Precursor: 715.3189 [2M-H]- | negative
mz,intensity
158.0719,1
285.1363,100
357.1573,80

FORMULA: C18H22N4O4
FRAGMENTS: 357.1573 C18H21N4O4-; 285.1363 C15H17N4O2-
SMILES: Cc1cc(-n2cncn2)ccc1C(=O)N(CCC(=O)O)C1CCOCC1
NAME: 3-{1-[2-methyl-4-(1H-1,2,4-triazol-1-yl)phenyl]-N-(oxan-4-yl)formamido}propanoic acid
INSTRUMENT: Bruker timsTOF Pro 2
COLLISION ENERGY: 40 eV
CCS: 253.0
